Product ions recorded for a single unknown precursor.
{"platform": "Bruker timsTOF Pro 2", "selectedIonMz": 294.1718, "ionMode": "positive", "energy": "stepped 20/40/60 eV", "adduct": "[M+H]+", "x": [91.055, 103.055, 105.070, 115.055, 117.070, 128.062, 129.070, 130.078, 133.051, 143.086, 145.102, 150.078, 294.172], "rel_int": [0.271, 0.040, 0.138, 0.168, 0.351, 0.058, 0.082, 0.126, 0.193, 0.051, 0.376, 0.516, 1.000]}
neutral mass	293.1640
precursor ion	C17H20N5+
fragments	150.078 C6H8N5+, 145.102 C11H13+, 133.051 C6H5N4+, 130.078 C10H10+, 117.070 C9H9+, 115.055 C9H7+, 105.070 C8H9+, 91.055 C7H7+
diagnostic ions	91.055 = benzyl/tropylium
formula	C17H19N5
rdbe	11
groups	aniline nitrogen, benzene ring, pyrazole, pyrimidine
smiles	Cn1ncc2c(NC3CCc4ccccc4CC3)ncnc21
